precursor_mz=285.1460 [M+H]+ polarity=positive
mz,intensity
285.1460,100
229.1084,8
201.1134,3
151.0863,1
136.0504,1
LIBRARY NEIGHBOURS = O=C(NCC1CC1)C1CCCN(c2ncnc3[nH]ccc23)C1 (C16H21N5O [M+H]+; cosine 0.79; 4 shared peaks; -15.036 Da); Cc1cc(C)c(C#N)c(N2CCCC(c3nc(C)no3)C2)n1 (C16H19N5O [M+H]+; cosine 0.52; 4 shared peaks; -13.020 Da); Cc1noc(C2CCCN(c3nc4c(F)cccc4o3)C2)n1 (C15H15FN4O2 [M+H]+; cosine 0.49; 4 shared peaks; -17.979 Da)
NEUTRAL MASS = 284.1386
FORMULA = C14H16N6O
PRECURSOR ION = C14H17N6O+
FRAGMENTS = 201.1134 C11H13N4+
SMILES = Cc1noc(C2CCCN(c3ncnc4[nH]ccc34)C2)n1
INSTRUMENT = Orbitrap ID-X
COLLISION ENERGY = NCE 20%
